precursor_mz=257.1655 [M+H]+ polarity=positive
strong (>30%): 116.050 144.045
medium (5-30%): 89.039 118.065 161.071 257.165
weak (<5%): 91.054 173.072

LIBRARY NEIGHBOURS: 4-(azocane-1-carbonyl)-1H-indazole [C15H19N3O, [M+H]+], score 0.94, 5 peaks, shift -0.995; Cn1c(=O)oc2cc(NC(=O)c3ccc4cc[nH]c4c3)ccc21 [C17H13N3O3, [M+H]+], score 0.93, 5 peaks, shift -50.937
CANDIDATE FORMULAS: C13H21FN2O2 (-1.9 ppm), C16H20N2O (+2.6 ppm), C6H18F2N8O (+4.1 ppm), C15H25ClO (-4.6 ppm), C9H17FN8 (+8.6 ppm); 10 CHNOPSFCl formulas within 10 ppm
FORMULA: C16H20N2O
RDBE: 8
GROUPS: amide; benzene ring; indole
SMILES: CC(C)(CNC(=O)c1cccc2[nH]ccc12)C1CC1
NAME: N-(2-cyclopropyl-2-methylpropyl)-1H-indole-4-carboxamide
INSTRUMENT: Bruker timsTOF Pro 2
COLLISION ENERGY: 20/40/60 eV combined
CCS: 159.4
